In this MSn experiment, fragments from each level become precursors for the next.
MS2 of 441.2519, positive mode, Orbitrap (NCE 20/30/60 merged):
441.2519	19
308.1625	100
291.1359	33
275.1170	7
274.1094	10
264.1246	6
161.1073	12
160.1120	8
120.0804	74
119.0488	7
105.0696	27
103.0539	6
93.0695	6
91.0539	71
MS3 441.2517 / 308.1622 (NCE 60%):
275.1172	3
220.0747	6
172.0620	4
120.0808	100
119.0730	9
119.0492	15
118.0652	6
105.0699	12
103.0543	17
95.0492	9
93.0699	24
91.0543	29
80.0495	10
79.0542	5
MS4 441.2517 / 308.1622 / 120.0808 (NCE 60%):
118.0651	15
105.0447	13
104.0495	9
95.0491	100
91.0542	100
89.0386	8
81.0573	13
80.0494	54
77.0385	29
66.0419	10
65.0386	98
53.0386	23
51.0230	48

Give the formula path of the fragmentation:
C25H29N8+, minus C9H11N gives C16H18N7+, minus C8H8N6 gives C8H10N+
1. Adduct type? [M+H]+
2. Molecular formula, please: C25H28N8
3. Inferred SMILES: NCc1cccc(CNc2ncnc3c(N4CCN(Cc5ccccc5)CC4)ncnc23)c1
